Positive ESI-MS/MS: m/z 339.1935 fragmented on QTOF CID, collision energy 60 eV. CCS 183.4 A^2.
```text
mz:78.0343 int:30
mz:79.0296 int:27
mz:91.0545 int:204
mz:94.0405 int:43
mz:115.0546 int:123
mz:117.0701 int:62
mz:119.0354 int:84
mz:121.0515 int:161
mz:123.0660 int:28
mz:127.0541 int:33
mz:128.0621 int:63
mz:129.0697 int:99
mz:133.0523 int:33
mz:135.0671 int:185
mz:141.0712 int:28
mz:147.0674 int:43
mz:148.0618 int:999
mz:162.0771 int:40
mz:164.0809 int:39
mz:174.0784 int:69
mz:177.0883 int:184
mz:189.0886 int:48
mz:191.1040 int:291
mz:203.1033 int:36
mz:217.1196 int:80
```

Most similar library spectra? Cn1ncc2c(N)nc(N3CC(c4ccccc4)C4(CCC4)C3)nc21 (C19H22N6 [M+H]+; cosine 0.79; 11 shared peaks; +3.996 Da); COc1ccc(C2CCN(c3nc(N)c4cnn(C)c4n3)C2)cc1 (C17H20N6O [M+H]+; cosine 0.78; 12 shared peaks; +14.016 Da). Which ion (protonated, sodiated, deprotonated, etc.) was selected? [M+H]+. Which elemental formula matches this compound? C18H22N6O. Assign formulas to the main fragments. 191.1040 C8H11N6+; 177.0883 C7H9N6+; 148.0618 C6H6N5+; 135.0671 C6H7N4+; 91.0545 C7H7+. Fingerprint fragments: 91.0545 = benzyl/tropylium. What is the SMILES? Cn1ncc2c(N)nc(N3CCC(c4ccccc4)C(CO)C3)nc21.
